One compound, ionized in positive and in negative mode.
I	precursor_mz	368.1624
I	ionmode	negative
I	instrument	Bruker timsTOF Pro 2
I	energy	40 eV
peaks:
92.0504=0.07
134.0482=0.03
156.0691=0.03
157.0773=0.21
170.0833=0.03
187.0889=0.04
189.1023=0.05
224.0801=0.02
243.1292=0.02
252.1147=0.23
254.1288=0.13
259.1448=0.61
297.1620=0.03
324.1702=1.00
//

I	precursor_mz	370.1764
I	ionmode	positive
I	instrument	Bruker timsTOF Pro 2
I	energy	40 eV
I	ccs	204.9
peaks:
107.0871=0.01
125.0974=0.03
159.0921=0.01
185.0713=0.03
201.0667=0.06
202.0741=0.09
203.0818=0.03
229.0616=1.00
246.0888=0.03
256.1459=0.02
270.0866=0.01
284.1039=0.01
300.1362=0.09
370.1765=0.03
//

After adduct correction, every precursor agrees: 369.1697 from 368.1624 as [M-H]-, 369.1691 from 370.1764 as [M+H]+.
Q: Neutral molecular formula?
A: C20H23N3O4
Q: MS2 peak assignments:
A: from the [M+H]+ precursor, 300.1362 C16H18N3O3+; 229.0616 C12H9N2O3+; 202.0741 C11H10N2O2+; 201.0667 C11H9N2O2+; 185.0713 C11H9N2O+
Q: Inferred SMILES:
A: Cc1c(C(=O)O)cnn1-c1ccc(C(=O)NC2C3CCOC3C2(C)C)cc1
